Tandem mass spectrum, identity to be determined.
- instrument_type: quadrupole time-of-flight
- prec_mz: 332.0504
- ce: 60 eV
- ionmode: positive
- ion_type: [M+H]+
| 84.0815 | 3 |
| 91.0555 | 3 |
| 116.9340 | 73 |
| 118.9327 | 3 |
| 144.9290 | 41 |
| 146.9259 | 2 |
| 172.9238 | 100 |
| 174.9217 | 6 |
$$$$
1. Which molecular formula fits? C13H18BrNO4
2. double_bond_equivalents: 5
3. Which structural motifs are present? amide; methoxy; morpholine; furan; aryl bromide
4. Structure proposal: COCC1CN(C(=O)c2coc(Br)c2)CC(C)(C)O1
